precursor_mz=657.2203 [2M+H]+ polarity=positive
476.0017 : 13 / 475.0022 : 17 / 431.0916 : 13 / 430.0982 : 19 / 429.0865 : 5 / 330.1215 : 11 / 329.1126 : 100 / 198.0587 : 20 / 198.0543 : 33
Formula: C17H16N2O5
Fragments: 329.1126 C17H17N2O5+, 198.0543 C12H8NO2+
Smiles: O=C(O)C1CN(C(=O)c2ccc(Oc3cccnc3)cc2)CCO1
Instrument: Bruker timsTOF Pro 2
Collision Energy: stepped 20/40/60 eV
Ccs: 232.3
